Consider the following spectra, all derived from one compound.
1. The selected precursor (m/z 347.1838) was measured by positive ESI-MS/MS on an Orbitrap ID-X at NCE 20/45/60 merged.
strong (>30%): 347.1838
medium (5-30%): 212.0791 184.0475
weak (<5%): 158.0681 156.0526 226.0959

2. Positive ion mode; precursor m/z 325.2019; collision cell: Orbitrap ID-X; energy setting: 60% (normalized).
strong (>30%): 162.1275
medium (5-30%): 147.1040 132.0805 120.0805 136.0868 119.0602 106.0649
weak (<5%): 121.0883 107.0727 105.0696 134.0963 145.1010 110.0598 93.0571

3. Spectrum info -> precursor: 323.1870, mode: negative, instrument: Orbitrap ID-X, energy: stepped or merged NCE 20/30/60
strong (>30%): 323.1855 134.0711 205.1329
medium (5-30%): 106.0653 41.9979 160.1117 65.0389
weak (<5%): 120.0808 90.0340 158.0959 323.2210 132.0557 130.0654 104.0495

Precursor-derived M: 324.1946 from 347.1838 as [M+Na]+; 324.1946 from 325.2019 as [M+H]+; 324.1943 from 323.1870 as [M-H]-.
Write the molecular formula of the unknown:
C19H24N4O
Fragmentation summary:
from the [M+H]+ precursor, 162.1275 C11H16N+, 147.1040 C10H13N+, 136.0868 C7H10N3+, 132.0805 C9H10N+, 120.0805 C8H10N+
Resolved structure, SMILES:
CCC(Nc1ccc(C)cc1C)C(=O)NN=Cc1cccc(C)n1
